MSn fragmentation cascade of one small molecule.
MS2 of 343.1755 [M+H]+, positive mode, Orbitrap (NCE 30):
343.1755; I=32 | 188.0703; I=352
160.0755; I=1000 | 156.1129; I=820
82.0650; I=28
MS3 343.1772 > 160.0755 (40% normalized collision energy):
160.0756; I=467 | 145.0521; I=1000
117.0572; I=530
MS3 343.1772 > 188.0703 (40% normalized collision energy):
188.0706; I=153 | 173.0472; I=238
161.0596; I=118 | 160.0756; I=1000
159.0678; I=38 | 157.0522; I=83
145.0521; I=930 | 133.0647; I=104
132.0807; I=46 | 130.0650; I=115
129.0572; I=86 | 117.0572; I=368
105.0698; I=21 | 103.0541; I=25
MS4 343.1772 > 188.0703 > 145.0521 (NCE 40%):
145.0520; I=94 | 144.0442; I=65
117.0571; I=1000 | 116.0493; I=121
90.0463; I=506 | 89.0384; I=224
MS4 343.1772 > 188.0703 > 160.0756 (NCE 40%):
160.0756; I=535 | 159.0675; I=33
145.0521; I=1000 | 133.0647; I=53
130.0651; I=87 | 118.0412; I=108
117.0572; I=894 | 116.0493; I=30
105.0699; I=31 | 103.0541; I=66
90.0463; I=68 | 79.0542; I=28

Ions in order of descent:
C18H23N4O3+ -(C8H13N3O2)-> C10H10NO+
C18H23N4O3+ -(C7H13N3O)-> C11H10NO2+ -(C2H3O)-> C9H7NO+
C18H23N4O3+ -(C7H13N3O)-> C11H10NO2+ -(CO)-> C10H10NO+
1. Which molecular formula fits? C18H22N4O3
2. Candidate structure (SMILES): COc1ccc2[nH]cc(CC(=O)N3CCC4C(C3)NC(=O)N4C)c2c1
